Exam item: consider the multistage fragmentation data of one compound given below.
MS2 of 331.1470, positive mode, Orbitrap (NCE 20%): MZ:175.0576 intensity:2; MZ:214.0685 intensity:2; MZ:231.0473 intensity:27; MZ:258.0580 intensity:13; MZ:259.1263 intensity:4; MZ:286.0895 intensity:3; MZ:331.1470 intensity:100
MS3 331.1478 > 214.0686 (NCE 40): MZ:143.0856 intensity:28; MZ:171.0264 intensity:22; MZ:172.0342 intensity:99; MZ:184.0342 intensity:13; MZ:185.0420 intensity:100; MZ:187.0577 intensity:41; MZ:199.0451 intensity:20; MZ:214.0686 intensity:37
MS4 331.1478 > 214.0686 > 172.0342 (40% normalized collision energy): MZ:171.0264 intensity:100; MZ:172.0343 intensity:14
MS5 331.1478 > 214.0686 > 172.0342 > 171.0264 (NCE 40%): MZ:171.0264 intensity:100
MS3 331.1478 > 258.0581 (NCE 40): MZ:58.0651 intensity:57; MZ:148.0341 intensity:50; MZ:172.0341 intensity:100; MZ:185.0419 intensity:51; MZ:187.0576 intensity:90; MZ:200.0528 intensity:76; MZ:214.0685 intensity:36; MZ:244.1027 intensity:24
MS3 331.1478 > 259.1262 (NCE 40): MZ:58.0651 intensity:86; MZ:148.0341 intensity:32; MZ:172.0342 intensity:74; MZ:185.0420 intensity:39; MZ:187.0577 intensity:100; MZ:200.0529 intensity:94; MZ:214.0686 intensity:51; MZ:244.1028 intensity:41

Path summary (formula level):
C18H23N2O2S+ -(C5H11NO2)-> C13H12NS+ -(C2H4N)-> C11H8S+ -(H)-> C11H7S+
C18H23N2O2S+ -(C4H11N)-> C14H12NO2S+
C18H23N2O2S+ -(C3H4O2)-> C15H19N2S+
Question: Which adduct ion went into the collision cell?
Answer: [M+H]+
Question: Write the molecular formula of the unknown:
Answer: C18H22N2O2S
Question: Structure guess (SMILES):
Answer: CCOC(=O)C(C#N)(CCN(C)C)c1csc2ccc(C)cc12
